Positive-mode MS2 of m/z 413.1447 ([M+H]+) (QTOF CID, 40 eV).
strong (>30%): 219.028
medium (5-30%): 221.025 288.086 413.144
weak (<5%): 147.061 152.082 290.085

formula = C21H21FN4O2S
smiles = COc1cc(N2CCN(C(=O)c3cc(C)c(-c4ccc(F)cc4)s3)CC2)ncn1
